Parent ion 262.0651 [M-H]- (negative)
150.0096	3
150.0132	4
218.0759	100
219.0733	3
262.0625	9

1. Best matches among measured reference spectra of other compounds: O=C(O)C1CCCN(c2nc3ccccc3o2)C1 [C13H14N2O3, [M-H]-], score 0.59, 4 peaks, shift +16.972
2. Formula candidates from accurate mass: C12H13N3O2S (-1.8 ppm), C6H12F3N3O5 (-2.0 ppm), C7H16F2NO5P (-4.0 ppm), C14H14ClNO2 (+4.1 ppm); 32 CHNOPSFCl formulas within 10 ppm
3. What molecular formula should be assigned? C12H13N3O2S
4. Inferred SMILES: O=C(O)C1CCCN(c2ncnc3ccsc23)C1
5. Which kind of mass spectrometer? Bruker timsTOF Pro 2
6. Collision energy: 20 eV
7. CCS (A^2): 162.3
